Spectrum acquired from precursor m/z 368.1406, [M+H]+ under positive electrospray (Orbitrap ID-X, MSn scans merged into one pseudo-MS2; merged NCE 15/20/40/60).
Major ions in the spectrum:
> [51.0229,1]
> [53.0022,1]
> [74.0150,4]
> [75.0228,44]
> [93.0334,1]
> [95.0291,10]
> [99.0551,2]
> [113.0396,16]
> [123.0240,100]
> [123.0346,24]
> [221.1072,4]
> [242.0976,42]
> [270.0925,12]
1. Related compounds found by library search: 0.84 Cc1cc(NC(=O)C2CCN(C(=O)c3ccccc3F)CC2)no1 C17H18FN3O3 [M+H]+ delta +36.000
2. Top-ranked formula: C20H18FN3O3
3. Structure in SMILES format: Cc1cc(NC(=O)C(Cc2ccccc2)NC(=O)c2ccccc2F)no1
